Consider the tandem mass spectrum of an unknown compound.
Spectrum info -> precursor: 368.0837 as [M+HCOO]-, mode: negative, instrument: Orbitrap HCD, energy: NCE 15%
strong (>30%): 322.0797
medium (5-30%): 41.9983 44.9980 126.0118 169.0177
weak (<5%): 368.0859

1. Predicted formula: C15H18ClN3OS
2. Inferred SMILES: CN(C)C(CNC(=O)Nc1ccc(Cl)cc1)c1cccs1
